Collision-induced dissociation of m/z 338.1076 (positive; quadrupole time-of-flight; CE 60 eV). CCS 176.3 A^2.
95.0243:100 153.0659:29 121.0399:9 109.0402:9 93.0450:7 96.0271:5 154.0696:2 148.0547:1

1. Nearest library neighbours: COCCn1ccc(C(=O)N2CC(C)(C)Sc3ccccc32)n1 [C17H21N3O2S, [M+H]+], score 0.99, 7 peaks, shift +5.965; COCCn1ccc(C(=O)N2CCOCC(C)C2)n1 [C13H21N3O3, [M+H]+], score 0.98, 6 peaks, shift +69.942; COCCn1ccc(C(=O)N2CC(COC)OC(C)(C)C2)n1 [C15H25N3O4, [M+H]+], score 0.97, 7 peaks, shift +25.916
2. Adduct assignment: [M+H]+
3. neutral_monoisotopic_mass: 337.0993
4. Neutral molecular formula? C16H17ClFN3O2
5. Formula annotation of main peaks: 153.0659 C7H9N2O2+, 121.0399 C6H5N2O+, 109.0402 C5H5N2O+, 95.0243 C4H3N2O+, 93.0450 C5H5N2+
6. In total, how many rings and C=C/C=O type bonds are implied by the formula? 9
7. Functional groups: amide, methoxy, benzene ring, pyrazole, aryl fluoride, aryl chloride
8. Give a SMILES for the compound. COCCn1ccc(C(=O)N2CCCc3cc(Cl)cc(F)c32)n1
9. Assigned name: 6-chloro-8-fluoro-1-[1-(2-methoxyethyl)-1H-pyrazole-3-carbonyl]-1,2,3,4-tetrahydroquinoline
